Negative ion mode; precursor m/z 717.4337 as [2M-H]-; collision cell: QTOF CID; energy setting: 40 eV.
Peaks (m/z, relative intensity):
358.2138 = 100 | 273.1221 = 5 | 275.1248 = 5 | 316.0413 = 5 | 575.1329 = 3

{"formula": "C20H29N3O3", "fragments": "358.2138 C20H28N3O3-", "rdbe": "8"}
